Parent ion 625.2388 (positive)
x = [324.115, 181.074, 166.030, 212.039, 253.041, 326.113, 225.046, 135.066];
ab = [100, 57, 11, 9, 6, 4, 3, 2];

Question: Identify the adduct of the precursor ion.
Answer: [2M+Na]+
Question: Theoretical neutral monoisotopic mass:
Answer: 301.1249
Question: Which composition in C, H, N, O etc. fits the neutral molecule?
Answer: C16H19N3OS
Question: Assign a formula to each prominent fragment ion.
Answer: 324.115 C16H19N3NaOS+; 253.041 C12H10N2NaOS+; 181.074 C10H10N2Na+; 166.030 C6H9NNaOS+
Question: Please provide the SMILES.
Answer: Cc1cccc(-n2ccnc2SCC(=O)N2CCCC2)c1
Question: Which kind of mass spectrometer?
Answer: Bruker timsTOF Pro 2
Question: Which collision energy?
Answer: 60 eV
Question: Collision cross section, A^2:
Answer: 259.2
